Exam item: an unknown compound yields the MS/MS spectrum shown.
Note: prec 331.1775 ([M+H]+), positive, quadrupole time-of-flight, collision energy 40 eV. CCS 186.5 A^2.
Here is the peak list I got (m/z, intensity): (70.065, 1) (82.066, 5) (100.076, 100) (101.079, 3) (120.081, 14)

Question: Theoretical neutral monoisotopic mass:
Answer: 330.1692
Question: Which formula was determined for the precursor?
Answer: C17H23N4O3+
Question: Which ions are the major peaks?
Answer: 120.081 C8H10N+; 100.076 C5H10NO+; 82.066 C5H8N+
Question: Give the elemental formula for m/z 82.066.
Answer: C5H8N+
Question: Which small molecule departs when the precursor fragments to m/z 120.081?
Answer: C9H13N3O3
Question: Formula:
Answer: C17H22N4O3
Question: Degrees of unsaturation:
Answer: 9
Question: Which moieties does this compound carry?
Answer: amide, alcohol, tertiary amine, pyridine, pyrrolidine
Question: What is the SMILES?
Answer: O=C(NCCCc1ccccn1)c1coc(CN2CCC(O)C2)n1
